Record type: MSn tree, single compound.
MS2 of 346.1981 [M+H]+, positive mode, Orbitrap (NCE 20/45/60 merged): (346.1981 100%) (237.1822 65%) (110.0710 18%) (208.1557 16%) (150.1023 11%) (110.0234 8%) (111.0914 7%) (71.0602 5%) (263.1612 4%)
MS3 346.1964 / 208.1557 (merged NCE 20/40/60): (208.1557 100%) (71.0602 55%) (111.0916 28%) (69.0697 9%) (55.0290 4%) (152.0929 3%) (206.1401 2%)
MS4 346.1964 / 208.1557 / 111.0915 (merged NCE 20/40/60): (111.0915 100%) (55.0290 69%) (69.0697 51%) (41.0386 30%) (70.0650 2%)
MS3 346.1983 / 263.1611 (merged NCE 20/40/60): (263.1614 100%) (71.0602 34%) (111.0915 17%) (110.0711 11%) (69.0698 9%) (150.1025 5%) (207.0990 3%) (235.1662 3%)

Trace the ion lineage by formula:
C16H24N7O2+, minus C6H6N2O2 gives C10H18N5+
C16H24N7O2+, minus C4H5NO gives C12H19N6O+
1. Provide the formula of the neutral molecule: C16H23N7O2
2. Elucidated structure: Cc1oncc1C(=O)NCc1nc(N(C)C)nc(N2CCCCC2)n1
